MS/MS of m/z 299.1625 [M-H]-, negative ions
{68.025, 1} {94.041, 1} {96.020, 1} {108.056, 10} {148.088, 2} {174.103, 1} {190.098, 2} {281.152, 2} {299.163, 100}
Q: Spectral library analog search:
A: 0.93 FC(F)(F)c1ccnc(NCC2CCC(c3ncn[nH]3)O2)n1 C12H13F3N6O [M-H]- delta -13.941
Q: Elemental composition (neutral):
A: C15H20N6O
Q: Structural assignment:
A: n1c(NCC2CCC(c3ncn[nH]3)O2)cc(C)nc1C1CC1
Q: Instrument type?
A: Orbitrap ID-X
Q: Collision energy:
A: 20% (normalized)
